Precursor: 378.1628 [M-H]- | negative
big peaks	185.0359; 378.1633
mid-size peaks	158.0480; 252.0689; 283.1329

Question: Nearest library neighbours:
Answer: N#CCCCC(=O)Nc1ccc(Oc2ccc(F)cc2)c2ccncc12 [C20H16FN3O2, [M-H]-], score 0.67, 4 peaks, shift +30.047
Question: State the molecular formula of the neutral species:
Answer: C22H22FN3O2
Question: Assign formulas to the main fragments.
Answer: 283.1329 C16H17N3O2-, 185.0359 C10H5N2O2-, 158.0480 C9H6N2O-
Question: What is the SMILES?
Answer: CC1CC(C(=O)Nc2ccc(Oc3ccc(F)cc3)c3ccncc23)CCN1
Question: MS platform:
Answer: Bruker timsTOF Pro 2
Question: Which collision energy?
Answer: 40 eV
Question: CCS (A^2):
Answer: 199.9
